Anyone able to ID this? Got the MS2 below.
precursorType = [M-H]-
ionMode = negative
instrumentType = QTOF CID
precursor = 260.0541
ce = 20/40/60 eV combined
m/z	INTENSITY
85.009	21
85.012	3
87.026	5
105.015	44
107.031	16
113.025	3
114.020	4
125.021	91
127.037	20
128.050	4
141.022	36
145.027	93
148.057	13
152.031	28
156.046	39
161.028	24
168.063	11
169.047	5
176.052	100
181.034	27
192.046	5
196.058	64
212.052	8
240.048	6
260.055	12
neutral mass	261.0613
precursor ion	C11H9F3NO3-
fragments	176.052 C10H7FNO-; 145.027 C7H4F3-; 125.021 C7H3F2-
formula	C11H10F3NO3
rdbe	6
groups	carboxylic acid, amide, benzene ring, aryl fluoride
name	(2R)-2-{[5-(difluoromethyl)-2-fluorophenyl]formamido}propanoic acid
smiles	CC(NC(=O)c1cc(C(F)F)ccc1F)C(=O)O
